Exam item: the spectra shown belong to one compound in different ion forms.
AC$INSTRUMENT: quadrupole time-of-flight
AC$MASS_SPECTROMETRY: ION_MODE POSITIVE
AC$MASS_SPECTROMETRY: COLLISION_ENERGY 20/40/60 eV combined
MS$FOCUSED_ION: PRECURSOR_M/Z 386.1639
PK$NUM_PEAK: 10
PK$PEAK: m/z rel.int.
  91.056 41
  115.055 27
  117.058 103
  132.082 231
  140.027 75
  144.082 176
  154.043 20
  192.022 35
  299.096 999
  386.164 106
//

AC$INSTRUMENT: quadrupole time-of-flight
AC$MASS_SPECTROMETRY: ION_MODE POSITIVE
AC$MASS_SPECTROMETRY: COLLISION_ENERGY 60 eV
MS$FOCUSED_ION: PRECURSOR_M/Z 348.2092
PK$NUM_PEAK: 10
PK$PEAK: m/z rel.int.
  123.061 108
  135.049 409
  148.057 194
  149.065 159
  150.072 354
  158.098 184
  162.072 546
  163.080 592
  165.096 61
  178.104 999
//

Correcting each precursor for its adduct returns 347.2007 from 386.1639 as [M+K]+, 347.2019 from 348.2092 as [M+H]+.
{"formula": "C19H26FN3O2", "fragments": "from the [M+K]+ precursor, 299.096 C15H17FKN2O+", "smiles": "CC(=O)N1CCC(NC(=O)CN2CCCc3c(C)ccc(F)c32)CC1"}
